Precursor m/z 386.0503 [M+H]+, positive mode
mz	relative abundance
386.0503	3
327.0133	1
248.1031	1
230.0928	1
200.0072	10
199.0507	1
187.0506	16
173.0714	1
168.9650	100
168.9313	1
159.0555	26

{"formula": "C18H16BrN3O2", "groups": "amide; benzene ring; aryl bromide", "smiles": "CN(Cc1ccccc1Br)C(=O)Cc1n[nH]c(=O)c2ccccc12", "instrument": "Orbitrap ID-X", "collision_energy": "NCE 30%"}
